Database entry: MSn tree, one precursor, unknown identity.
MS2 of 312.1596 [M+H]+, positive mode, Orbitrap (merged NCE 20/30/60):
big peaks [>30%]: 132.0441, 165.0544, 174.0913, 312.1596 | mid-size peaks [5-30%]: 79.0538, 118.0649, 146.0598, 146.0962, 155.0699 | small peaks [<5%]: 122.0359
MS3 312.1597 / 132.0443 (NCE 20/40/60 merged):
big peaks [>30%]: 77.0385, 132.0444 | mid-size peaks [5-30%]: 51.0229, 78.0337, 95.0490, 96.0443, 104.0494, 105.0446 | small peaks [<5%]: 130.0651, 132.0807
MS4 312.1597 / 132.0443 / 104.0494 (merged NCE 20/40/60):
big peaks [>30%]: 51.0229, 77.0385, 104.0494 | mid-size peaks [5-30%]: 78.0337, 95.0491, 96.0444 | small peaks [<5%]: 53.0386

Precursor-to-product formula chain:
C19H22NO3+, minus C11H16O2 gives C8H6NO+, minus CO gives C7H6N+
Q: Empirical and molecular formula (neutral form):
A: C19H21NO3
Q: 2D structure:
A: COc1ccc(C(=O)N2CCCCc3ccccc32)cc1OC
Q: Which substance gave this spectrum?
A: 1-(3,4-dimethoxybenzoyl)-2,3,4,5-tetrahydro-1H-1-benzazepine
